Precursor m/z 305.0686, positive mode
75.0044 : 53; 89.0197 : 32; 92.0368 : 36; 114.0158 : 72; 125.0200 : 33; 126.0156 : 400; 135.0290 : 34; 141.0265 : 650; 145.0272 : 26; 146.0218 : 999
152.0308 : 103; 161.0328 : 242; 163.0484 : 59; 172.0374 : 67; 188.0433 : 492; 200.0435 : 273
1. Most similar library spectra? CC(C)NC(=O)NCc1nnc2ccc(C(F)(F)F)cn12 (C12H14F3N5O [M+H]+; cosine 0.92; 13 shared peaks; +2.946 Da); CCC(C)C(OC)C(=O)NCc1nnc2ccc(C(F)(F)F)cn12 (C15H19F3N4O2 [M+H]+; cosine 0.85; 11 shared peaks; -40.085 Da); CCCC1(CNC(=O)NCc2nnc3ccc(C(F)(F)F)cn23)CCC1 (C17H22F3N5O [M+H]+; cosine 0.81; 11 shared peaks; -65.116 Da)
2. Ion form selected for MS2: [M+H]+
3. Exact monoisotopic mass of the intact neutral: 304.0606
4. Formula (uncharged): C11H11F3N4OS
5. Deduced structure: CSCC(=O)NCc1nnc2ccc(C(F)(F)F)cn12
6. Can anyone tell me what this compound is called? 2-(methylsulfanyl)-N-{[6-(trifluoromethyl)-[1,2,4]triazolo[4,3-a]pyridin-3-yl]methyl}acetamide
7. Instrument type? Bruker timsTOF Pro 2
8. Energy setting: 60 eV
9. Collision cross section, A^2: 163.9
